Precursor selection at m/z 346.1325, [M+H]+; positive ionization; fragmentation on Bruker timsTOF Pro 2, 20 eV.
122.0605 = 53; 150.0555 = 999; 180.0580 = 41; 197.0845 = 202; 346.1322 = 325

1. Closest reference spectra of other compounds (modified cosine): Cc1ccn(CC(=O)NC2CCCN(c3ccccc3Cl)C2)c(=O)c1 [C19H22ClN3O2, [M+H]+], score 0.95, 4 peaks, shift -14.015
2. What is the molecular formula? C18H20ClN3O2
3. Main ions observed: 197.0845 C10H14ClN2+; 180.0580 C10H11ClN+; 150.0555 C8H8NO2+; 122.0605 C7H8NO+
4. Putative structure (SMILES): COc1cccc(CC(=O)NC2CCN(c3ccc(Cl)cc3)C2)n1
5. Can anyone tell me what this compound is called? N-[1-(4-chlorophenyl)pyrrolidin-3-yl]-2-(6-methoxypyridin-2-yl)acetamide
